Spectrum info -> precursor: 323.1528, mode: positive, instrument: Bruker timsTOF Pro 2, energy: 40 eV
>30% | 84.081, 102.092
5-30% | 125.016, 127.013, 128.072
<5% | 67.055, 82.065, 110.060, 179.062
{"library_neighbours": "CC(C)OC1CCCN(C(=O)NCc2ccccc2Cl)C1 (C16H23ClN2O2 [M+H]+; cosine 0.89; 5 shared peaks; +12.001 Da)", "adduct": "[M+H]+", "neutral_mass": "322.1448", "candidate_formulas": "C17H23ClN2O2 (+2.2 ppm), C11H23F4N2O2P (+6.8 ppm), C13H27N2O3PS (-7.7 ppm), C14H23FO7 (+8.5 ppm); 39 CHNOPSFCl formulas within 10 ppm", "formula": "C17H23ClN2O2", "precursor_ion": "C17H24ClN2O2+", "fragments": "125.016 C7H6Cl+, 102.092 C5H12NO+, 84.081 C5H10N+", "rdbe": "7", "smiles": "O=C(NC1CCC(c2cccc(Cl)c2)C1)N1CCC(O)CC1", "name": "N-[3-(3-chlorophenyl)cyclopentyl]-4-hydroxypiperidine-1-carboxamide"}
